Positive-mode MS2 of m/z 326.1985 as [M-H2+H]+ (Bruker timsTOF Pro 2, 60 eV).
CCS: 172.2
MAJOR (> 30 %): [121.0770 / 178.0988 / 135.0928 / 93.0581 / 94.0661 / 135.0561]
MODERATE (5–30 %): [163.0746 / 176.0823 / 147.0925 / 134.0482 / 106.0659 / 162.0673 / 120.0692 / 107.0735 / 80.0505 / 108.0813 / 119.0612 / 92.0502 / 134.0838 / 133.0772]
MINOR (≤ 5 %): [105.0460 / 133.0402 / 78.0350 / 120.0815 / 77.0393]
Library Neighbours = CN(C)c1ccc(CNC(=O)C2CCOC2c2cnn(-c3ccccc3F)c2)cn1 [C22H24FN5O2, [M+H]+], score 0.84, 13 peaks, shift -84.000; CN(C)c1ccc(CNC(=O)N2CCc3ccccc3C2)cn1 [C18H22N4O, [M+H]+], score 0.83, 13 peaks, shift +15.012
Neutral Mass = 327.2059
Formula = C18H25N5O
Fragments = 178.0988 C9H12N3O+, 176.0823 C9H10N3O+, 163.0746 C8H9N3O+, 135.0928 C8H11N2+, 135.0561 C7H7N2O+, 121.0770 C7H9N2+, 94.0661 C6H8N+, 93.0581 C6H7N+
Smiles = Cn1cccc1CNC1CCC(=O)N(C2CC2)C1c1nccn1C
